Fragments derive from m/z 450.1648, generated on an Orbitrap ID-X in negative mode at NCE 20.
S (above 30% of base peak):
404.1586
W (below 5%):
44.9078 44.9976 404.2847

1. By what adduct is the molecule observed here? [M+HCOO]-
2. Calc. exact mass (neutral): 405.1664
3. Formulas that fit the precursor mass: C21H22F3N3O2 (+0.5 ppm), C14H30F2N3O4PS (+0.8 ppm), C11H20F5N9O2 (+1.4 ppm), C13H21F2N9O4 (-4.6 ppm), C14H28FNO11 (+4.8 ppm); 60 CHNOPSFCl formulas within 5 ppm
4. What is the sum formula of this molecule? C21H22F3N3O2
5. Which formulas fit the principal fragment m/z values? 404.1586 C21H21F3N3O2-
6. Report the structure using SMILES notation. O=C(CNC(=O)c1cccc(C(F)(F)F)c1)NC1CCN(Cc2ccccc2)C1
